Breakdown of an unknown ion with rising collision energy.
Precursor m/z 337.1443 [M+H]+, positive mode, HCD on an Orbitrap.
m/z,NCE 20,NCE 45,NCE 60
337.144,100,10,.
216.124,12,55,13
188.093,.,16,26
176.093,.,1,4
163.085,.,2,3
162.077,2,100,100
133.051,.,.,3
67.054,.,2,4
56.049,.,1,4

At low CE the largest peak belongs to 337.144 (C14H21N6O2S+); by high CE, 162.077 (C7H8N5+) is largest.
FRAGMENTS	216.124 C11H14N5+; 188.093 C9H10N5+; 162.077 C7H8N5+
FORMULA	C14H20N6O2S
SMILES	Cn1ncc2c(N3CCC(NS(=O)(=O)C4CC4)CC3)ncnc21
